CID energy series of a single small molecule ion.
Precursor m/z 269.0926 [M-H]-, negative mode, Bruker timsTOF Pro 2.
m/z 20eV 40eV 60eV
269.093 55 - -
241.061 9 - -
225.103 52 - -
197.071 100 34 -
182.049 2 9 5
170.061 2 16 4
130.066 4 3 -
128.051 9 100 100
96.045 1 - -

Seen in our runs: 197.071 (C12H9N2O-) tops the low-energy scan, 128.051 (C9H6N-) tops the high-energy scan.
Fragments: 225.103 C14H13N2O-, 197.071 C12H9N2O-, 128.051 C9H6N-
Formula: C15H14N2O3
Smiles: O=C(NC1(C(=O)O)CCC1)c1ccc2ncccc2c1
